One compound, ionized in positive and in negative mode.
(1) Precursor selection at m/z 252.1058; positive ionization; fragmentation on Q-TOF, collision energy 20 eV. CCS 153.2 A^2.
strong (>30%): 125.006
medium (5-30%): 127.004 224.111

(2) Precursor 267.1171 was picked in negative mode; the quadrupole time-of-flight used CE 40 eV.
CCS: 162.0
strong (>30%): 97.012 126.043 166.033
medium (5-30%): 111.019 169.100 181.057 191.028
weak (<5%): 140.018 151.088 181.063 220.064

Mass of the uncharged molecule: 268.1251 from 252.1058 as [M+H-NH3]+; 268.1244 from 267.1171 as [M-H]-.
Formula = C13H20N2O2S
Fragments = from the [M-H]- precursor, 220.064 C11H12N2OS-, 191.028 C9H7N2OS-, 181.057 C9H11NOS-, 126.043 C5H6N2O2-, 97.012 C5H5S-
Smiles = CCC(NC(=O)c1cscc1C)(C(N)=O)C(C)C
